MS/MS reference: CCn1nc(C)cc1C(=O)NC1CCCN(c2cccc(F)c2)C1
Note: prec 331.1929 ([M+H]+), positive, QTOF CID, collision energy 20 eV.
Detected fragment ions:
137.072(17) C7H9N2O+
178.103(98) C11H13FN+
220.145(13) C12H18N3O+
331.194(100) C18H24FN4O+
Ion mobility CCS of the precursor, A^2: 190.3
